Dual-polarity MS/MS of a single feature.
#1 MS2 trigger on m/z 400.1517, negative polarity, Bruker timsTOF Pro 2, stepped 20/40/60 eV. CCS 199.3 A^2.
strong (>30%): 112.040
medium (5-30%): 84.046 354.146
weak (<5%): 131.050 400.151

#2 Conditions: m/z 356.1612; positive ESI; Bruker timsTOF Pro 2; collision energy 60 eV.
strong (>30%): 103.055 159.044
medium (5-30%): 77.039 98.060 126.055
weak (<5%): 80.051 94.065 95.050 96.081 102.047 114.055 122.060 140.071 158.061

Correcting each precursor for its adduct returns 355.1535 from 400.1517 as [M+HCOO]-, 355.1539 from 356.1612 as [M+H]+.
{"formula": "C19H21N3O4", "fragments": "from the [M+HCOO]- precursor, 354.146 C19H20N3O4-, 112.040 C5H6NO2-, 84.046 C4H6NO-", "smiles": "CNC(=O)C1CC(=O)N(C2CN(C(=O)c3cc4cccc(C)c4o3)C2)C1"}
